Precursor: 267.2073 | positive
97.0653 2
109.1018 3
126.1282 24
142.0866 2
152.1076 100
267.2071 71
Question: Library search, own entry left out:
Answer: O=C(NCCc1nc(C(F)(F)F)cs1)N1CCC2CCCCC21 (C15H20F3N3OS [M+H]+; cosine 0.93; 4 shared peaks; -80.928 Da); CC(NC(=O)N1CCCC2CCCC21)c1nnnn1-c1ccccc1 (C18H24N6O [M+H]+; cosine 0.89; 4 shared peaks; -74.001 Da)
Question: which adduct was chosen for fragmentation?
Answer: [M+H]+
Question: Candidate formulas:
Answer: C12H27FN2O3 (-2.1 ppm), C15H26N2O2 (+2.2 ppm), C10H27ClN6 (+5.5 ppm); 5 CHNOPSFCl formulas within 10 ppm
Question: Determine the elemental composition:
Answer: C15H26N2O2
Question: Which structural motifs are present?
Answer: urea; piperidine
Question: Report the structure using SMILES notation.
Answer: O=C(NCCC1CCCO1)N1CCCC2CCCC21
Question: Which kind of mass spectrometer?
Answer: Bruker timsTOF Pro 2
Question: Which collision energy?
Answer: 20 eV
Question: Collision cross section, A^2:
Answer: 165.6
